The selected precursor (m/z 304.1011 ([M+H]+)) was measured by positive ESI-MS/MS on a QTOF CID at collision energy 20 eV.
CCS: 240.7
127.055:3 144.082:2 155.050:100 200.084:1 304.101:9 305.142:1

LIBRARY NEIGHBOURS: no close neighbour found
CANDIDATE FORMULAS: C16H17NO3S (+3.0 ppm), C11H18ClN5OS (+5.8 ppm), C10H17ClF3N3O2 (-7.6 ppm); 45 CHNOPSFCl formulas within 10 ppm
FORMULA: C16H17NO3S
FRAGMENTS: 155.050 C11H7O+
RDBE: 9
SMILES: CS(=O)(=O)C1CCN(C(=O)c2ccc3ccccc3c2)C1
